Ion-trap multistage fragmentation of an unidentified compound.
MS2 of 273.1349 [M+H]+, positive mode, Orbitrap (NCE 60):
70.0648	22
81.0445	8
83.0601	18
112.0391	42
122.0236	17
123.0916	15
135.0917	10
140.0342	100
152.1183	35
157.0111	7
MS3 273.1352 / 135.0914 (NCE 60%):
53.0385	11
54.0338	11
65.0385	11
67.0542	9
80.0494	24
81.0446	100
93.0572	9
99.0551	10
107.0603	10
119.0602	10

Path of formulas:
C14H17N4O2+, minus C6H6N2O2 gives C8H11N2+
1. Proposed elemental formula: C14H16N4O2
2. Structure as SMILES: c1cc[nH]c(=O)c1C(=O)N1CCCC(c2ccn[nH]2)C1
